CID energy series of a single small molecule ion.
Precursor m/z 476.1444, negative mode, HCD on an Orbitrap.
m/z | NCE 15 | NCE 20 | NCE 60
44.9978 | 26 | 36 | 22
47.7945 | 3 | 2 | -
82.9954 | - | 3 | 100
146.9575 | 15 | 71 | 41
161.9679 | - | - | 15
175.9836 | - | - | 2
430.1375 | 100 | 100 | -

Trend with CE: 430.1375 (C20H24N5O2S2-) dominant early, 82.9954 (C4H3S-) dominant late.
1. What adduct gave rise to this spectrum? [M+HCOO]-
2. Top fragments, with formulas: 430.1375 C20H24N5O2S2-; 146.9575 C4H3O2S2-; 82.9954 C4H3S-
3. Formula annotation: C20H25N5O2S2
4. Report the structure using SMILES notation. O=S(=O)(c1cccs1)N1CCCC2(C1)Nc1cccnc1N=C2NC1CCCC1
